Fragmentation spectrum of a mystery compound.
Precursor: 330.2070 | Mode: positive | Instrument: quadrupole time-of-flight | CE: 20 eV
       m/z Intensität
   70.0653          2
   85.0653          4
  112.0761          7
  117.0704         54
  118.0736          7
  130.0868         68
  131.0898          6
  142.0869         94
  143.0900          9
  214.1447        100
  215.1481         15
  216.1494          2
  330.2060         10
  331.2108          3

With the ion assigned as [M+H]+, the free molecule has mass 330.2070 - 1.0073 = 329.1997.
Within 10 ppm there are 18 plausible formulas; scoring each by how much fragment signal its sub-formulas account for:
C17H28FNO4 -1.6 ppm, 74%
C20H27NO3 +1.9 ppm, 89%
C14H28N5O2P +5.0 ppm, 62%
C13H24FN7O2 +6.6 ppm, 62%
C17H31NO3S -8.3 ppm, 76%
Fragment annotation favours C20H27NO3, with a +1.9 ppm error and RDBE of 8.
Fragment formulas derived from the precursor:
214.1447 C11H20NO3+, loss of C9H8
142.0869 C7H12NO2+, loss of C13H16O
130.0868 C6H12NO2+, loss of C14H16O
117.0704 C9H9+, loss of C11H19NO3
112.0761 C6H10NO+, loss of C14H18O2
85.0653 C5H9O+, loss of C15H19NO2
The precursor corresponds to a C20H27NO3 species with structure O=C(CCOC1CCOCC1)N(C1CC1)C1CCc2ccccc21.
